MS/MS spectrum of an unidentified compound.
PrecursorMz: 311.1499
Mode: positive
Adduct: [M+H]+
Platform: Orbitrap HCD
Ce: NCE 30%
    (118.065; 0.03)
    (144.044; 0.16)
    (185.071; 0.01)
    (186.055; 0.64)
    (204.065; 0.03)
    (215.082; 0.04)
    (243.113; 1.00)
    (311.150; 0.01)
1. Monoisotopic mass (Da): 310.1430
2. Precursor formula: C17H19N4O2+
3. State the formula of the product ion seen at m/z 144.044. C9H6NO+
4. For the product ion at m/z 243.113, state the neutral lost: C3H4N2
5. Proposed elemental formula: C17H18N4O2
6. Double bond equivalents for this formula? 11
7. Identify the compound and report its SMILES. Cc1onc(-c2ccccc2)c1C(=O)NCCCn1ccnc1
